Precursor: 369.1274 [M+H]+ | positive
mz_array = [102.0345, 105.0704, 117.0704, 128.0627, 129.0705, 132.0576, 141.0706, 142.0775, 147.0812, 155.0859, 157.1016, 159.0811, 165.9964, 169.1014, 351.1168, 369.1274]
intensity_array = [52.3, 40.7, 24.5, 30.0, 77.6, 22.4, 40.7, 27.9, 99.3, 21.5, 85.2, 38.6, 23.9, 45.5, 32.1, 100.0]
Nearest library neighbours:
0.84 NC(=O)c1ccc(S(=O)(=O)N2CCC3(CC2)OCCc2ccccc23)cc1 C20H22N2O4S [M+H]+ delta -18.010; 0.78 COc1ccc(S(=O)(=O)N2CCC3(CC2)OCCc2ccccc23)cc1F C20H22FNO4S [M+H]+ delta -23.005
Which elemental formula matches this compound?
C20H20N2O3S
Ion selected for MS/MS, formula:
C20H21N2O3S+
Predicted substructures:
nitrile; sulfonamide; benzene ring; piperidine
Suggested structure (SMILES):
N#Cc1cccc(S(=O)(=O)N2CCC3(CC2)OCCc2ccccc23)c1
Which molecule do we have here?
3-({3,4-dihydrospiro[2-benzopyran-1,4'-piperidin]-1'-yl}sulfonyl)benzonitrile
Instrument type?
Bruker timsTOF Pro 2
Energy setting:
20/40/60 eV combined
Collision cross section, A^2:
188.9
